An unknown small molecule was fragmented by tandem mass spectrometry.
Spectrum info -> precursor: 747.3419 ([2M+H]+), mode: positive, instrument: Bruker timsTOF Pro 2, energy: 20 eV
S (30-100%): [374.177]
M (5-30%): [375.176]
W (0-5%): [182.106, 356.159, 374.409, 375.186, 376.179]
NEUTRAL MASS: 373.1678
FORMULA: C24H23NO3
SMILES: O=C(CCc1ccccc1C(=O)O)NC(Cc1ccccc1)c1ccccc1
